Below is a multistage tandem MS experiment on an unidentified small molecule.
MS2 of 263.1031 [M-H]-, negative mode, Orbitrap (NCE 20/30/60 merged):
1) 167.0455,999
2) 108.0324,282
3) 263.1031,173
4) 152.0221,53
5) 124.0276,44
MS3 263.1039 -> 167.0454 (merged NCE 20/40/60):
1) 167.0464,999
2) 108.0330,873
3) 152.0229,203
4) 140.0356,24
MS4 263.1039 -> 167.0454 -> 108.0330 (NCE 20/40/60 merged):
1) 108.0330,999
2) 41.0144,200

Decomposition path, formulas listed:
C13H15N2O4- -(C6H8O)-> C7H7N2O3- -(C2H3O2)-> C5H4N2O-
Q: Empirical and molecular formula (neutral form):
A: C13H16N2O4
Q: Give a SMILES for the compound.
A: COC(=O)c1cnc(NC(=O)C(C)C2CC2)c(O)c1
